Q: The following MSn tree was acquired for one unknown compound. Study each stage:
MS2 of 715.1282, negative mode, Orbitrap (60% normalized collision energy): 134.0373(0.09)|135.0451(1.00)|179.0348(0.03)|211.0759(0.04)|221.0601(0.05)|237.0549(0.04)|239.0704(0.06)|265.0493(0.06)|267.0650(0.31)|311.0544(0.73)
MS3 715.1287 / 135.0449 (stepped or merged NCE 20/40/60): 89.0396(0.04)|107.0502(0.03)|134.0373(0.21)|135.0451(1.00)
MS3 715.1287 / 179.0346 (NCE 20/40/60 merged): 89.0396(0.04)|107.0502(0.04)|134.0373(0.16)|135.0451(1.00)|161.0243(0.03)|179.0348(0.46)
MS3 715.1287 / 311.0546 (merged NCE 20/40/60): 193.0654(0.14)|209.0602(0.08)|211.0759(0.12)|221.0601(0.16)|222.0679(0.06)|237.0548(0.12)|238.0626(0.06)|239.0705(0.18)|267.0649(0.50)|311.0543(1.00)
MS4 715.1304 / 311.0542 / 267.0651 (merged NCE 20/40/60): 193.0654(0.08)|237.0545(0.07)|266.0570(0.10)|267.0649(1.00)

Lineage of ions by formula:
C36H27O16-, minus C28H20O14 gives C8H7O2-
C36H27O16-, minus C27H20O12 gives C9H7O4-
C36H27O16-, minus C19H16O10 gives C17H11O6-, minus CO2 gives C16H11O4-
PRECURSOR_TYPE:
[M-H]-
Empirical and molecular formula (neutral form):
C36H28O16
Classification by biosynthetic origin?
Shikimates and Phenylpropanoids / Lignans / Neolignans
Which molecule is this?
Schizotenuin A
Translate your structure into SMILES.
O=C(C=Cc1cc(O)c2oc(-c3ccc(O)c(O)c3)c(C(=O)OC(Cc3ccc(O)c(O)c3)C(=O)O)c2c1)OC(Cc1ccc(O)c(O)c1)C(=O)O
